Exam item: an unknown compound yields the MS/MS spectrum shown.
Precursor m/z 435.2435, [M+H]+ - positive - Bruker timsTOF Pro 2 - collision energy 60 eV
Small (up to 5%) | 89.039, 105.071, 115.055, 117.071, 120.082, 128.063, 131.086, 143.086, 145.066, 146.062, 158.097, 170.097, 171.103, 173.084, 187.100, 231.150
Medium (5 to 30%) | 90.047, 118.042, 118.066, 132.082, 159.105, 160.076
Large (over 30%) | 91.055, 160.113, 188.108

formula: C22H34N4O3S
smiles: O=C(c1ccc(CN2CCN(S(=O)(=O)N3CCCCCC3)CC2)cc1)N1CCCC1
